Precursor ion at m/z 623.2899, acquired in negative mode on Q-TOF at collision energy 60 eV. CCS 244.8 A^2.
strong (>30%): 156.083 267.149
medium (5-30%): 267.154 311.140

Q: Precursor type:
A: [2M-H]-
Q: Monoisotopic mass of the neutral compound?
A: 312.1474
Q: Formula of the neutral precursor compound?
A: C18H20N2O3
Q: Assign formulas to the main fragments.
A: 311.140 C18H19N2O3-; 267.149 C17H19N2O-; 156.083 C11H10N-
Q: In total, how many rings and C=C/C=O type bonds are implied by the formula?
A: 10
Q: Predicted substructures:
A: carboxylic acid; amide; benzene ring; pyrrolidine
Q: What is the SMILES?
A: Cn1c(C(=O)N2CCC(C)(C(=O)O)C2)ccc1-c1ccccc1
